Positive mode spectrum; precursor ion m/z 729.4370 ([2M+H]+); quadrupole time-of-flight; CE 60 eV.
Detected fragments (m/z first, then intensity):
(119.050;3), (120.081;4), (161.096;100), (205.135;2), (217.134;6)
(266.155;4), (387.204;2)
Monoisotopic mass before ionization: 364.2151. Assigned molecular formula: C23H28N2O2. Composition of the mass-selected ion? C46H57N4O4+. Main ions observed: 266.155 C18H20NO+; 217.134 C13H17N2O+; 161.096 C11H13O+; 120.081 C8H10N+. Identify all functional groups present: lactam, aniline nitrogen, benzene ring. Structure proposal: CC1(C)Cc2cccc(CNc3cccc(CN4CCCCC4=O)c3)c2O1.
